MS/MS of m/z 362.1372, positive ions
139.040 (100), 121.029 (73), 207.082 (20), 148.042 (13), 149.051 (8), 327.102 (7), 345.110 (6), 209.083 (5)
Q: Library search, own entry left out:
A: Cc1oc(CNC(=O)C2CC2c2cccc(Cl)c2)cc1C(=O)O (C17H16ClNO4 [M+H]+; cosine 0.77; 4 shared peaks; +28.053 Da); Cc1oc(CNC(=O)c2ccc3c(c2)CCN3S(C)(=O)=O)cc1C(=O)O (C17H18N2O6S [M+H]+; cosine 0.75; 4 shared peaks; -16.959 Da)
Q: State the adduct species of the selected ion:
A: [M+NH4]+
Q: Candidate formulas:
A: C12H22FO8P (-0.7 ppm), C14H20N2O6S (-2.4 ppm), C11H17F4N4O2P (+2.5 ppm), C20H15F3O2 (+2.8 ppm), C15H22ClN2O3P (-6.6 ppm); 92 CHNOPSFCl formulas within 10 ppm
Q: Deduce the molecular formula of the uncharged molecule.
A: C14H20N2O6S
Q: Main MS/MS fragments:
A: 345.110 C14H21N2O6S+, 327.102 C14H19N2O5S+, 149.051 C5H11NO2S+, 148.042 C5H10NO2S+, 139.040 C7H7O3+, 121.029 C7H5O2+
Q: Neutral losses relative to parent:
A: H3N (ammonia from the adduct) to 345.110
Q: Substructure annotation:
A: carboxylic acid, amide, sulfonamide, pyrrolidine, furan
Q: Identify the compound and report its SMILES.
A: Cc1oc(CN(C)C(=O)C2CCCN2S(C)(=O)=O)cc1C(=O)O
Q: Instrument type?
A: Bruker timsTOF Pro 2
Q: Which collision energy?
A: 20/40/60 eV combined
Q: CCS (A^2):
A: 249.8
